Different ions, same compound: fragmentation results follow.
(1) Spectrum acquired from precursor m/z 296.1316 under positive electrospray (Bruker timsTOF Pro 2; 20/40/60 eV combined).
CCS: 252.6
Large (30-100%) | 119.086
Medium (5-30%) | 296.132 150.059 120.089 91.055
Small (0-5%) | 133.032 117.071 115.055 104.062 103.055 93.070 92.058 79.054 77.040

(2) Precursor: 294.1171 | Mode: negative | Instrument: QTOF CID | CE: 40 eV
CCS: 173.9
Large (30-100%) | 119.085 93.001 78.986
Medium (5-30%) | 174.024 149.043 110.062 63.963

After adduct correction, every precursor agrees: 295.1243 from 296.1316 as [M+H]+; 295.1244 from 294.1171 as [M-H]-.
formula	C15H21NO3S
fragments	from the [M+H]+ precursor, 150.059 C5H12NO2S+; 119.086 C9H11+; 117.071 C9H9+; 103.055 C8H7+; 91.055 C7H7+
smiles	Cc1ccc(C)c(CC(=O)NC2CCCS(=O)(=O)C2)c1
